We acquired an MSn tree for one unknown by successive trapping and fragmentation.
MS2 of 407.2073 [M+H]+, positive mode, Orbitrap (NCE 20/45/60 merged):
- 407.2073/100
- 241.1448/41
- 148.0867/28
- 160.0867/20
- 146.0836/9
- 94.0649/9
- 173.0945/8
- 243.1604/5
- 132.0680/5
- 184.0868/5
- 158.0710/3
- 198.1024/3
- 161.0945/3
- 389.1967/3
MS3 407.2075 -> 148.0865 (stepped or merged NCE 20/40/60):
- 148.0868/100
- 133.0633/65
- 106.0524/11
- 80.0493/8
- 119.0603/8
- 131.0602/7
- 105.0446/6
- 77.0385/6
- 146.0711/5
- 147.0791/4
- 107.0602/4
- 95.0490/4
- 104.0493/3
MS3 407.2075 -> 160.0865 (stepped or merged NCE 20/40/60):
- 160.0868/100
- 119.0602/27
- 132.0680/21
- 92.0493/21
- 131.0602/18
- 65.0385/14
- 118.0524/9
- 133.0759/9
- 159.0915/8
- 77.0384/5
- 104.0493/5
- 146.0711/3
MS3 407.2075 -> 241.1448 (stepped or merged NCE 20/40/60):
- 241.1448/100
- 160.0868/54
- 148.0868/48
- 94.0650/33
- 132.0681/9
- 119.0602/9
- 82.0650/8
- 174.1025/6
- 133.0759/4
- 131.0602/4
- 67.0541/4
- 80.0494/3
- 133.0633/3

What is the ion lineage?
C23H27N4O3+ -(C15H17NO3)-> C8H10N3+
C23H27N4O3+ -(C14H17NO3)-> C9H10N3+
C23H27N4O3+ -(C9H10O3)-> C14H17N4+
Question: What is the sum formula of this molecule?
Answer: C23H26N4O3
Question: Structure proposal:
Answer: COc1ccccc1OCC(=O)N1CC2CN(c3nc4ccccc4n3C)CC2C1
